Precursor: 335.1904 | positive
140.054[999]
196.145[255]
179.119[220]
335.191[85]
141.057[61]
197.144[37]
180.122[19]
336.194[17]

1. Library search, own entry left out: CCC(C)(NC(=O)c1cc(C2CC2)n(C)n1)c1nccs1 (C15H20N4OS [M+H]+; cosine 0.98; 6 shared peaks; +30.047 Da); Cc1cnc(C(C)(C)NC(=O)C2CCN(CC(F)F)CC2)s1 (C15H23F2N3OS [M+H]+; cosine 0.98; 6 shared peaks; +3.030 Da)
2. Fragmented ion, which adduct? [M+H]+
3. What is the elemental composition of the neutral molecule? C17H26N4OS
4. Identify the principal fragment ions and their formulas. 196.145 C10H18N3O+, 179.119 C10H15N2O+, 140.054 C7H10NS+
5. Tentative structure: CCC(CC)n1nc(C(=O)NC(C)(C)c2nc(C)cs2)cc1C
6. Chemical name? 5-methyl-N-[2-(4-methyl-1,3-thiazol-2-yl)propan-2-yl]-1-(pentan-3-yl)-1H-pyrazole-3-carboxamide
7. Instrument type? Bruker timsTOF Pro 2
8. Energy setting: 20 eV
9. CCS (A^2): 184.9
